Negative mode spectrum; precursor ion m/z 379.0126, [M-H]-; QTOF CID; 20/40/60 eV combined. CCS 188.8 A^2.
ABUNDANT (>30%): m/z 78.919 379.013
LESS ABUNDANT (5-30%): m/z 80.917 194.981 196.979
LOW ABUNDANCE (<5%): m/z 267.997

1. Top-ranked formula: C16H17BrN2O2S
2. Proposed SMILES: Cc1ncc(CN2CC(C(=O)O)C(c3ccc(Br)cc3)C2)s1
